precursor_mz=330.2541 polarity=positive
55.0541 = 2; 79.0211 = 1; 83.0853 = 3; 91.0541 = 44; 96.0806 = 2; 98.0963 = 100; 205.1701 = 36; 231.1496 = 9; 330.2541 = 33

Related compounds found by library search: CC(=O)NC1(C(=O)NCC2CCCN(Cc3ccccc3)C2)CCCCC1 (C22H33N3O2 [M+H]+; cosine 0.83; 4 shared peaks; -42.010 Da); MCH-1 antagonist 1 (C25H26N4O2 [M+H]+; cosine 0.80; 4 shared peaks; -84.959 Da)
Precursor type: [M+H]+
Possible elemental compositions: C20H31N3O (+0.3 ppm), C10H29F2N9O (+1.6 ppm), C17H32FN3O2 (-3.1 ppm), C15H31F4N3 (+4.3 ppm), C18H36NO2P (-4.7 ppm)
Assigned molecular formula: C20H31N3O
Annotated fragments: 231.1496 C14H19N2O+; 205.1701 C13H21N2+; 98.0963 C6H12N+; 91.0541 C7H7+
Which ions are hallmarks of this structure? 91.0541 = benzyl/tropylium
Note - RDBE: 7
Tentative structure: N(C(=O)N(Cc1ccccc1)CC1CCNCC1)C1CCCCC1
Instrument: Orbitrap ID-X
Collision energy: NCE 20/30/60 merged
